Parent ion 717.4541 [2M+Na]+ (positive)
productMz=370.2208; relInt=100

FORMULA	C18H29N5O2
FRAGMENTS	370.2208 C18H29N5NaO2+
INSTRUMENT	Bruker timsTOF Pro 2
COLLISION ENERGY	stepped 20/40/60 eV
CCS	259.9
